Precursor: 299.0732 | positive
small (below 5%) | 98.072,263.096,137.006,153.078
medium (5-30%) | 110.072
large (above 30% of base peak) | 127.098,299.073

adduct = [M+H]+
candidate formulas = C7H12F2N6O3S (-0.1 ppm), C9H18N2O5S2 (+0.7 ppm), C12H15ClN4OS (+1.4 ppm); 59 CHNOPSFCl formulas within 10 ppm
formula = C12H15ClN4OS
fragments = 127.098 C5H11N4+; 110.072 C5H8N3+; 98.072 C4H8N3+
smiles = Cc1nnc(CNC(=O)CCc2ccc(Cl)s2)n1C
instrument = Bruker timsTOF Pro 2
collision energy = 20 eV
ccs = 157.5
